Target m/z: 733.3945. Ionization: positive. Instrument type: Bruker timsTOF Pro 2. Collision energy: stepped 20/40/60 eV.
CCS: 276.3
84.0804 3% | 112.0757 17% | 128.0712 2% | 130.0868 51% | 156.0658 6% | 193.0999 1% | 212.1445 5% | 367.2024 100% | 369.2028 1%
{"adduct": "[2M+H]+", "formula": "C22H26N2O3", "fragments": "367.2024 C22H27N2O3+, 212.1445 C15H18N+, 156.0658 C7H10NO3+, 130.0868 C6H12NO2+, 112.0757 C6H10NO+", "diagnostic_ions": "84.0804 = tetrahydropyridinium (piperidine type)", "groups": "carboxylic acid, urea, benzene ring, piperidine", "smiles": "O=C(O)C1CCN(C(=O)NCCC(c2ccccc2)c2ccccc2)CC1"}
